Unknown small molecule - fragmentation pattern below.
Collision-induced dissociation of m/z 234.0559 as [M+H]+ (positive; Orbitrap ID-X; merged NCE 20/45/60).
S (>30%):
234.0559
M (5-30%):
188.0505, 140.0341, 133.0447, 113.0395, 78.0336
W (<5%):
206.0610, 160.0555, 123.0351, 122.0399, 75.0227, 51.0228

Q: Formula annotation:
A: C12H8FNO3
Q: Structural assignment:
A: O=C(O)c1ccc(=O)n(-c2cccc(F)c2)c1
